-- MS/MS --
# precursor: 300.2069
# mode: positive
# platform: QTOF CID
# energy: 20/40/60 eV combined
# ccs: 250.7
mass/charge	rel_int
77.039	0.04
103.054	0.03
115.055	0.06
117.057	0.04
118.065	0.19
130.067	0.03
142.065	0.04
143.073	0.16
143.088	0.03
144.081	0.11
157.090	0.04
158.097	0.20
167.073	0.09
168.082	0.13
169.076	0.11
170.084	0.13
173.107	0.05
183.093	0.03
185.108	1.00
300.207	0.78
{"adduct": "[M+H]+", "formula": "C18H25N3O", "smiles": "CCOC1CC(NCc2c(C)nn(-c3ccccc3)c2C)C1"}
